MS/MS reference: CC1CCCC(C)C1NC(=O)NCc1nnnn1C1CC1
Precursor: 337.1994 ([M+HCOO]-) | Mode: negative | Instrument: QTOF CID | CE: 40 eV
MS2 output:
strong (>30%): 81.045 [C4H5N2-] 98.047 [C2H4N5-] 181.135 [C10H17N2O-]
medium (5-30%): 154.124 [C9H16NO-]
weak (<5%): 82.042 124.025 [C3H2N5O-] 181.023 251.164
CCS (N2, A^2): 178.6
